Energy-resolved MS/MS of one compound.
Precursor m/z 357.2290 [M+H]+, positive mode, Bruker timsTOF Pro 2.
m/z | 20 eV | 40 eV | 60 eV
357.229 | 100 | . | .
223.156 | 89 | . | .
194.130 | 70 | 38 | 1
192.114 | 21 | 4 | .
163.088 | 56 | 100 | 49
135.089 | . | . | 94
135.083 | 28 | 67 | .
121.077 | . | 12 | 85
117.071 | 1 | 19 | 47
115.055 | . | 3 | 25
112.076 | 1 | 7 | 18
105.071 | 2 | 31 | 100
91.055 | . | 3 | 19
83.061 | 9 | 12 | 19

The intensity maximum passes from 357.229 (C20H29N4O2+) at low energy to 105.071 (C8H9+) at high energy.
- What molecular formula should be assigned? C20H28N4O2
- Structure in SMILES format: CC(NCC1CCC(=O)N(C)C1c1nccn1C)c1cccc(CO)c1
